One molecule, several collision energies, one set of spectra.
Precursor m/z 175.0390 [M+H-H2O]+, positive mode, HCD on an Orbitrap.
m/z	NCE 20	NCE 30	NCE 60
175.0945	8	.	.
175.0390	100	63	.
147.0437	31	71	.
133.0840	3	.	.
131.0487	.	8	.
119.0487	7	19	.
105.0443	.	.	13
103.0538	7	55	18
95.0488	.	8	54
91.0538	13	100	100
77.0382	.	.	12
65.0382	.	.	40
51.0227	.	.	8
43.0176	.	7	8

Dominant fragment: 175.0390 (C10H7O3+) at low energy, 91.0538 (C7H7+) at high energy.
Question: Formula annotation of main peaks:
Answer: 147.0437 C9H7O2+; 119.0487 C8H7O+; 103.0538 C8H7+; 91.0538 C7H7+; 77.0382 C6H5+
Question: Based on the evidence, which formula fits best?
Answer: C10H8O4
Question: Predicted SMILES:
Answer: O=C(O)c1oc2ccccc2c1CO
